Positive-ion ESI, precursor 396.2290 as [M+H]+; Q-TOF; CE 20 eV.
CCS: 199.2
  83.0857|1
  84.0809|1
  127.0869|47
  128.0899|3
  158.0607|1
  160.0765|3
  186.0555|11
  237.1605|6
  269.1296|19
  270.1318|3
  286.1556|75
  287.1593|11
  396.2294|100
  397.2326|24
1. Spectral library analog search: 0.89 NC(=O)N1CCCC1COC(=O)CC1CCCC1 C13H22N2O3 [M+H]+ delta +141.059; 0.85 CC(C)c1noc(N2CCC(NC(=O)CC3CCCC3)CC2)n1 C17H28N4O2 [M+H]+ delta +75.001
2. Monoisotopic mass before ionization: 395.2209
3. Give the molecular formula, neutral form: C23H29N3O3
4. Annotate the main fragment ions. 286.1556 C16H20N3O2+, 269.1296 C16H17N2O2+, 127.0869 C6H11N2O+
5. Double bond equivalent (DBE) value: 11
6. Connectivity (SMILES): Cc1nc(-c2ccccc2)oc1C(=O)N1CCC(NC(=O)CC2CCCC2)CC1
